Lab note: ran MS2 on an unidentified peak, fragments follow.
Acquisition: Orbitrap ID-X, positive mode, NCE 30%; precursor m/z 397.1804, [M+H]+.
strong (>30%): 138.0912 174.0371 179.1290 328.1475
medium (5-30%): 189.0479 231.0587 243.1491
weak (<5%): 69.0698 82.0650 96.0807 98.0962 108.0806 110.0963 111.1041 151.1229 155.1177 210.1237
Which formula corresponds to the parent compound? C20H24N6OS. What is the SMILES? O=C(CN1CCC(Cn2ccnn2)CC1)NC(c1ccccc1)c1nccs1.
